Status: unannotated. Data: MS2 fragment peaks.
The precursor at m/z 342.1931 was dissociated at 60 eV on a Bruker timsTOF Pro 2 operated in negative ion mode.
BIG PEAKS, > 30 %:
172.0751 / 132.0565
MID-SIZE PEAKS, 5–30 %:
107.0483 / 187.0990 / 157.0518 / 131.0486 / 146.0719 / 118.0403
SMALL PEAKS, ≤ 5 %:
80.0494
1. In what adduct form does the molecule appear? [M-H]-
2. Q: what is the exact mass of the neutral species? 343.2008
3. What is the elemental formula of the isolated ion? C18H24N5O2-
4. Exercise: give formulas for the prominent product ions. 187.0990 C10H11N4-, 132.0565 C7H6N3-, 107.0483 C7H7O-
5. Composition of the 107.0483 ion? C7H7O-
6. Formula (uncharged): C18H25N5O2
7. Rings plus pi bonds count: 9
8. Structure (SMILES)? CCC1(CO)CCCN1C(=O)Nc1ccc(-n2nc(C)cc2C)nc1
